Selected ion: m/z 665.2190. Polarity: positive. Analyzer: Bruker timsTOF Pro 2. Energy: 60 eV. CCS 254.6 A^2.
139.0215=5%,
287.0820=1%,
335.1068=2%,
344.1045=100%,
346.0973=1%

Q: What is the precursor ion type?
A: [2M+Na]+
Q: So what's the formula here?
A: C15H19N3O3S
Q: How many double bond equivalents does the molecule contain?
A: 8
Q: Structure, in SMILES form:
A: COC1CC(c2nnc(C)o2)N(C(=O)c2cc(C)sc2C)C1
Q: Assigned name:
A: 2-[(2R,4R)-1-(2,5-dimethylthiophene-3-carbonyl)-4-methoxypyrrolidin-2-yl]-5-methyl-1,3,4-oxadiazole
